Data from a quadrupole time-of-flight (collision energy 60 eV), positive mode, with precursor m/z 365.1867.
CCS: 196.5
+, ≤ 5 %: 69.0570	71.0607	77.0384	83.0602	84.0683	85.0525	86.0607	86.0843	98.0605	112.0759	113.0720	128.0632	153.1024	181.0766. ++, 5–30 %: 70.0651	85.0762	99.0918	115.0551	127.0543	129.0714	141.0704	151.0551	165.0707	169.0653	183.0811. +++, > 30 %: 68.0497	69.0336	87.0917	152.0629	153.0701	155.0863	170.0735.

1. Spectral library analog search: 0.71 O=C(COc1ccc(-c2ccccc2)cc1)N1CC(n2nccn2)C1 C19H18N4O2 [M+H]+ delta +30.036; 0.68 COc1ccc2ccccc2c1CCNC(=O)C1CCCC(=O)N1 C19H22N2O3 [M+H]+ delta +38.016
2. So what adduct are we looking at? [M+H]+
3. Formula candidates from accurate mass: C22H24N2O3 (+2.0 ppm), C12H25FN8O2S (-3.0 ppm), C9H26F2N8O3S (-6.2 ppm), C13H27F3N2O6 (-7.4 ppm), C18H20N8O (+9.4 ppm); 61 CHNOPSFCl formulas within 10 ppm
4. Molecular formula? C22H24N2O3
5. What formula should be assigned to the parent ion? C22H25N2O3+
6. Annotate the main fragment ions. 170.0735 C12H10O+, 155.0863 C12H11+, 153.0701 C12H9+, 152.0629 C12H8+, 68.0497 C4H6N+
7. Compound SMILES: O=C(COc1ccc(-c2ccccc2)cc1)N1CCN(C(=O)C2CC2)CC1
